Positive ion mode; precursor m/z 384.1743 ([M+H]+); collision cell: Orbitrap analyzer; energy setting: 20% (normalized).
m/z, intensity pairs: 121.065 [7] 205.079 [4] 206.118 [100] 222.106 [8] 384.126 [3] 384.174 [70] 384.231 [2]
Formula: C21H25N3O2S
Smiles: N(CCn1nc(C)c(-c2cccs2)c1C)C(=O)CCc1ccc(OC)cc1
